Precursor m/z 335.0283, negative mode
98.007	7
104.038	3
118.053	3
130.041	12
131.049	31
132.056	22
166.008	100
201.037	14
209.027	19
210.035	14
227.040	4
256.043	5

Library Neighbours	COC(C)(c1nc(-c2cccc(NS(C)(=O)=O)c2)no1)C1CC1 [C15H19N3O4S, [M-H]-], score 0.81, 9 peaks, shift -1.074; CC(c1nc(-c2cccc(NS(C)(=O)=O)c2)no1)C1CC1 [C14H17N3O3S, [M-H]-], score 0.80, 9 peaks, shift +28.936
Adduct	[M-H]-
Candidate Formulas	C12H20Cl2F2S2 (+1.3 ppm), C13H12N4O3S2 (+1.5 ppm), C10H8ClF3N6O2 (+1.9 ppm), C15H13ClF4S (-2.0 ppm), C12H11ClF2N2O5 (+9.3 ppm); 124 CHNOPSFCl formulas within 10 ppm
Formula	C13H12N4O3S2
Fragments	210.035 C8H8N3O2S-, 166.008 C6H4N3OS-, 132.056 C7H6N3-
Groups	aniline nitrogen, sulfonamide, benzene ring, thiazole
Smiles	Cc1ncsc1-c1nc(-c2cccc(NS(C)(=O)=O)c2)no1
Instrument	Bruker timsTOF Pro 2
Collision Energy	40 eV
Ccs	181.7
